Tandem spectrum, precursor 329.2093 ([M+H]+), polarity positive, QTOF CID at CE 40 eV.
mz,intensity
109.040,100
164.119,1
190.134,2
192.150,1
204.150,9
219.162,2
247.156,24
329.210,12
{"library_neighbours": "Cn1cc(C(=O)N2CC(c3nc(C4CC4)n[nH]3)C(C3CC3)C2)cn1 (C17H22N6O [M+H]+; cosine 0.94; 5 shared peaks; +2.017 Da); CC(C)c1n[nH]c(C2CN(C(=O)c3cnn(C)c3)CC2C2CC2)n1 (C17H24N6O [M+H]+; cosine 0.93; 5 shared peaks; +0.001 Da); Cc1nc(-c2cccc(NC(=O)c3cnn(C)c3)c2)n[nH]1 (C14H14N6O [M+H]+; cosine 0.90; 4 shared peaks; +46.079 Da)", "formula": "C17H24N6O", "smiles": "C1(c2nnc3n2CCCCC3)CCCN(C(=O)c2cnn(C)c2)C1"}
